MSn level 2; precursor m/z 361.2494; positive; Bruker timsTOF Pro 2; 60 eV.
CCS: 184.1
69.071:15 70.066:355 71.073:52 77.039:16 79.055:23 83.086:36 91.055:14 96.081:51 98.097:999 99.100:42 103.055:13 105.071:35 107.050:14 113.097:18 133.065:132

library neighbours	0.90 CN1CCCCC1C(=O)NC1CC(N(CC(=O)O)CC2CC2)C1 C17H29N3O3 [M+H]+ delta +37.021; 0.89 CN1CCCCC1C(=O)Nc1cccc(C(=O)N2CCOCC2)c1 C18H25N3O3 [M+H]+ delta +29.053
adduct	[M+H]+
formula	C21H32N2O3
fragments	133.065 C9H9O+; 98.097 C6H12N+; 96.081 C6H10N+; 83.086 C6H11+; 70.066 C4H8N+
groups	amide, tertiary amine, benzene ring, pyrrolidine
smiles	CC(C)C1CCOC1C(=O)NCc1ccc(OCCN2CCCC2)cc1
